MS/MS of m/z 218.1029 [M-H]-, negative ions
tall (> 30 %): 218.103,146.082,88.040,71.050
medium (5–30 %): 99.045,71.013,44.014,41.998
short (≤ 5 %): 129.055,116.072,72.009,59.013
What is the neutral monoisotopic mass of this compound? 219.1107
Formulas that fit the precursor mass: C9H17NO5 (-2.3 ppm), C5H13F4N5 (-2.4 ppm), C10H18FNOS (+3.9 ppm)
So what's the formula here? C9H17NO5
Assign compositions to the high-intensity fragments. 146.082 C6H12NO3-, 88.040 C3H6NO2-, 71.050 C4H7O-
Which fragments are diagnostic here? 41.998 = cyanate
Which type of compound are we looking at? Alcohols and polyols
Natural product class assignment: Amino acids and Peptides; Small peptides; Dipeptides
Connectivity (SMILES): CC(C)(CO)C(O)C(=O)NCCC(=O)O
Library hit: pantothenic acid
Which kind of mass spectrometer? Orbitrap ID-X, MSn scans merged into one pseudo-MS2
CE: merged NCE 20/30/40/60
